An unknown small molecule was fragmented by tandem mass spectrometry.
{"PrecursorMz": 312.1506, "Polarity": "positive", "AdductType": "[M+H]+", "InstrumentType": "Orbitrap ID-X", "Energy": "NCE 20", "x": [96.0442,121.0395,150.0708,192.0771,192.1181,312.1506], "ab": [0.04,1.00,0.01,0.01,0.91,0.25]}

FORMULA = C18H18FN3O
SMILES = O=C(Nc1ccncc1)N1CCC(=Cc2ccccc2F)CC1
